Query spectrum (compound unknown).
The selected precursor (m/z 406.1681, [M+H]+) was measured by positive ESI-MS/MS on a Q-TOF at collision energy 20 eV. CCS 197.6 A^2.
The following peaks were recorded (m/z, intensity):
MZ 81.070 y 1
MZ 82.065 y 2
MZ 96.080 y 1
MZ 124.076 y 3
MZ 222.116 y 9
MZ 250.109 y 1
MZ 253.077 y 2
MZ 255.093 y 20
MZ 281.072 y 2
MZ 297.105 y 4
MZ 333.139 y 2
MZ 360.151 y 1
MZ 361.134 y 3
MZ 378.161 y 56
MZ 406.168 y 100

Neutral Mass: 405.1601
Precursor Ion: C22H21FN5O2+
Formula: C22H20FN5O2
Smiles: O=C(CCCCc1c[nH]nn1)Nc1ccc(Oc2ccc(F)cc2)c2ccncc12
Name: N-[5-(4-fluorophenoxy)isoquinolin-8-yl]-5-(1H-1,2,3-triazol-4-yl)pentanamide
